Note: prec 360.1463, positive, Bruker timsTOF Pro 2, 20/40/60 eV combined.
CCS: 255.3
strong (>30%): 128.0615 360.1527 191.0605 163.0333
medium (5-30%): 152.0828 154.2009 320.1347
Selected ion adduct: [M+H]+
Molecular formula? C19H22ClN3O2
Proposed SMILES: Cc1ccc(C(=O)N(C)C(c2ccc(Cl)cc2)C2CCOCC2)nn1
Exam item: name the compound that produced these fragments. N-[(4-chlorophenyl)(oxan-4-yl)methyl]-N,6-dimethylpyridazine-3-carboxamide
